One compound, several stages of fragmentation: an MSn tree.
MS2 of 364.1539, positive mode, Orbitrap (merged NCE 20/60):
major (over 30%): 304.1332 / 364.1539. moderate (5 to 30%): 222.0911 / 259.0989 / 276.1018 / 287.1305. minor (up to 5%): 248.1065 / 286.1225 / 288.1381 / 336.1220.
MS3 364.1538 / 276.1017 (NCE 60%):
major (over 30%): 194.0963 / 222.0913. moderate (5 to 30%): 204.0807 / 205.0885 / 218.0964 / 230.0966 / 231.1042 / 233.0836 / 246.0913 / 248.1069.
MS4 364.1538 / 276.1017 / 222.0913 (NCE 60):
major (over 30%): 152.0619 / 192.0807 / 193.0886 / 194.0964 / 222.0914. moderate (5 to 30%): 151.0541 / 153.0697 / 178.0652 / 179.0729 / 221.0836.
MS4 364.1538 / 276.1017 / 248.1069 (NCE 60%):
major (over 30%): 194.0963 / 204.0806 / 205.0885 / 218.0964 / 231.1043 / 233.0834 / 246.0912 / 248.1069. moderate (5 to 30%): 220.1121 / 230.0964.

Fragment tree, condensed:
C22H22NO4+, minus C4H8O2 gives C18H14NO2+, minus C3H2O gives C15H12NO+
C22H22NO4+, minus C4H8O2 gives C18H14NO2+, minus CO gives C17H14NO+
Ion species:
[M+H]+
Formula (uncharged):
C22H21NO4
Report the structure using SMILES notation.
COC(=O)C(O)c1c(C)nc2ccccc2c1-c1ccc2c(c1)CCCO2
